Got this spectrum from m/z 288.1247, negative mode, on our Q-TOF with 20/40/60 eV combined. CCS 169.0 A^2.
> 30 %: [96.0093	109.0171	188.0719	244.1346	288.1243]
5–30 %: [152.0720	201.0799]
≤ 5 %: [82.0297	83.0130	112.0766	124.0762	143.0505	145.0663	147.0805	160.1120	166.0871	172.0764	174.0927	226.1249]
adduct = [M-H]-
formula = C16H19NO4
smiles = CC(C)C(C(=O)O)N1C(=O)C2C3C=CC(C4CC34)C2C1=O
